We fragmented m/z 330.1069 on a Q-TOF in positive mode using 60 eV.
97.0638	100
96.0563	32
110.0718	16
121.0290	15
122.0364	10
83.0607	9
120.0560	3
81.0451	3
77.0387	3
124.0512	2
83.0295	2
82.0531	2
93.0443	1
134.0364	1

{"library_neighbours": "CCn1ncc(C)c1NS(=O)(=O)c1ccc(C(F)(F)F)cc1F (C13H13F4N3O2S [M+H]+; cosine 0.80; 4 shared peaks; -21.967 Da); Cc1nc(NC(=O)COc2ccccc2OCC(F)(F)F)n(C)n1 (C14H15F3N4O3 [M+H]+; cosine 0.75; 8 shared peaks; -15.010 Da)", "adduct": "[M+H]+", "neutral_mass": "329.0987", "candidate_formulas": "C14H14F3N3O3 (+2.7 ppm), C11H18ClF6NO (+4.6 ppm), C11H15N5O7 (+7.5 ppm); 61 CHNOPSFCl formulas within 10 ppm", "formula": "C14H14F3N3O3", "diagnostic_ions": "77.0387 = phenyl", "groups": "amide; benzene ring; pyrazole; trifluoromethyl", "smiles": "Cc1cc(NC(=O)COc2ccccc2OCC(F)(F)F)[nH]n1"}
